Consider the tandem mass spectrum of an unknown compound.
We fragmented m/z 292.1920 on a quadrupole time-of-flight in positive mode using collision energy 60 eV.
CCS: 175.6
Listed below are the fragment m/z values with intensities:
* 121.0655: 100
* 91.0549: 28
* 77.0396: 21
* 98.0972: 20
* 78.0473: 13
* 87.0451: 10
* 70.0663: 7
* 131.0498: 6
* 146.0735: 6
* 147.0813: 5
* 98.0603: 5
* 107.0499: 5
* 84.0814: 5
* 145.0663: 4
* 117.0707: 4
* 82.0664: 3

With [M+H]+ as the ion type, we get M = 292.1920 - 1.0073 = 291.1847.
10 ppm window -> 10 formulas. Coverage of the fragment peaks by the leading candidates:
C15H22FN5 -4.1 ppm, 37%
C17H25NO3 +4.4 ppm, 96%
C11H26N5O2P +7.9 ppm, 24%
C15H22FN5 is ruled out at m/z 121.0655, a fragment that C17H25NO3 explains as C8H9O+.
Highest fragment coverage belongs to C17H25NO3, which deviates by +4.4 ppm and has RDBE 6.
Going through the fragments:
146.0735 C10H10O+, loss of C7H16NO2
131.0498 C9H7O+, loss of C8H19NO2
121.0655 C8H9O+, loss of C9H17NO2; methoxybenzyl
98.0972 C6H12N+, loss of C11H14O3
91.0549 C7H7+, loss of C10H19NO3; benzyl/tropylium
87.0451 C4H7O2+, loss of C13H19NO
78.0473 C6H6+, loss of C11H20NO3
77.0396 C6H5+, loss of C11H21NO3; phenyl
70.0663 C4H8N+, loss of C13H18O3
The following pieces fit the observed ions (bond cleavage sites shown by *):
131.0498 *C(*)Cc1ccc(OC)cc1
121.0655 *Cc1ccc(OC)cc1
91.0549 *Cc1ccc(*)cc1
87.0451 *CCCC(=O)O
Annotation: COc1ccc(CC2CCN(CCCC(=O)O)CC2)cc1, C17H25NO3
